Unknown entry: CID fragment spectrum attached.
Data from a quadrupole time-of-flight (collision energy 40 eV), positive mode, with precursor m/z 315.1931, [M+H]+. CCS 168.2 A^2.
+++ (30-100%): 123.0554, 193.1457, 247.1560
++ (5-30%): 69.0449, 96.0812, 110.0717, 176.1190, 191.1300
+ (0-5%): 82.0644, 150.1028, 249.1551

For [M+H]+ the neutral molecule weighs 315.1931 - 1.0073 = 314.1858.
10 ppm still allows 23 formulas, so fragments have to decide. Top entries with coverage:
C16H22N6O +1.0 ppm, 100%
C13H23FN6O2 -2.6 ppm, 100%
C15H26N2O5 +5.3 ppm, 100%
Both C16H22N6O and C15H26N2O5 account for the product ions equally. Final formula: C16H22N6O (+1.0 ppm, RDBE 9).
Main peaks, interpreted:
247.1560 C13H19N4O+, loss of C3H4N2
193.1457 C10H17N4+, loss of C6H6N2O
191.1300 C10H15N4+, loss of C6H8N2O
176.1190 C10H14N3+, loss of C6H9N3O
123.0554 C6H7N2O+, loss of C10H16N4
110.0717 C5H8N3+, loss of C11H15N3O
96.0812 C6H10N+, loss of C10H13N5O
69.0449 C3H5N2+, loss of C13H18N4O
Q: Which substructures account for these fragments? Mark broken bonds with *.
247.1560 *CCC(=O)N1CCC(c2nnc3n2CCC3)CC1
193.1457 *N1CCC(c2nnc3n2CCC3)CC1
191.1300 *N1CCC(c2nnc3n2CCC3)CC1
176.1190 *CCC(CC*)c1nnc2n1CCC2
Result: 3-(1H-pyrazol-1-yl)-1-(4-{5H,6H,7H-pyrrolo[2,1-c][1,2,4]triazol-3-yl}piperidin-1-yl)propan-1-one | C16H22N6O | O=C(CCn1cccn1)N1CCC(c2nnc3n2CCC3)CC1
